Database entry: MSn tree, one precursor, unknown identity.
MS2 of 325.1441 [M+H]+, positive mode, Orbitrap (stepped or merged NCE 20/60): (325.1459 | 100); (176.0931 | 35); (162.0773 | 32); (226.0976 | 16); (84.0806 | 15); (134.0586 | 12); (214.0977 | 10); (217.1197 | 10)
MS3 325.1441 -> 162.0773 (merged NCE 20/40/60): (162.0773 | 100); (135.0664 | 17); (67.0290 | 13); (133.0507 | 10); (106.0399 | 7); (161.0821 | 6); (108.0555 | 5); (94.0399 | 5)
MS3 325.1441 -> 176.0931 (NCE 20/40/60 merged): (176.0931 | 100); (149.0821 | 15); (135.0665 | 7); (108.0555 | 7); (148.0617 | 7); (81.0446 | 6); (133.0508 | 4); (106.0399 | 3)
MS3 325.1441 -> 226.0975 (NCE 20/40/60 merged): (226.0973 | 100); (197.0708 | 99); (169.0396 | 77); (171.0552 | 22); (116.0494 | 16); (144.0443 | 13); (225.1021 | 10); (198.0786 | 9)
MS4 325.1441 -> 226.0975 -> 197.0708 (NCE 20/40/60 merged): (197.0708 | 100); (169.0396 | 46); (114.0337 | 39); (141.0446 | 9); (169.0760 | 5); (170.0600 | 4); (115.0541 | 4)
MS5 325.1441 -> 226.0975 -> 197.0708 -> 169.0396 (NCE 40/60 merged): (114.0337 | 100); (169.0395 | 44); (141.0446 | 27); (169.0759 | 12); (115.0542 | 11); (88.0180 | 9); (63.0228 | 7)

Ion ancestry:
C13H21N6O2S+ -(C6H13NO2S)-> C7H8N5+
C13H21N6O2S+ -(C5H11NO2S)-> C8H10N5+
{"formula": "C13H20N6O2S", "smiles": "CN(C1CCN(c2ncnc3ncn(C)c23)CC1)S(C)(=O)=O"}
